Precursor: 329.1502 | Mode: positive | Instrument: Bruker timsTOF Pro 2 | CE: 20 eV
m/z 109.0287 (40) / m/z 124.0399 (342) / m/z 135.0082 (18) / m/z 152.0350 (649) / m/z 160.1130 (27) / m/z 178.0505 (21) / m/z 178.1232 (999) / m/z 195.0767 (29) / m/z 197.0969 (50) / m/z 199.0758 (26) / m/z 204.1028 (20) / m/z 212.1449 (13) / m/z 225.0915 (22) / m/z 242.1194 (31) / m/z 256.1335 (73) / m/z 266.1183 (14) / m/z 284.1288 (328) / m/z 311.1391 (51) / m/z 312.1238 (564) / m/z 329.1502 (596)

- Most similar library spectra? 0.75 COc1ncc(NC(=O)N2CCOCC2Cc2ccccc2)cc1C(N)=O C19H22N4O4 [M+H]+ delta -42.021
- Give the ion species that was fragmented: [M+H]+
- What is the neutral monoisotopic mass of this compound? 328.1423
- Possible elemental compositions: C18H20N2O4 (+1.9 ppm), C13H21ClN6O2 (+4.5 ppm), C12H22F2N2O6 (-5.1 ppm), C12H29N2O2PS2 (+6.5 ppm), C12H25ClN2O6 (+8.6 ppm); 50 CHNOPSFCl formulas within 10 ppm
- Determine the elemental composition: C18H20N2O4
- Annotated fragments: 312.1238 C18H18NO4+, 284.1288 C17H18NO3+, 178.1232 C11H16NO+, 152.0350 C7H6NO3+, 124.0399 C6H6NO2+
- Proposed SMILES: Cc1ccccc1C1CN(C(=O)c2ccoc2CC(N)=O)CCO1
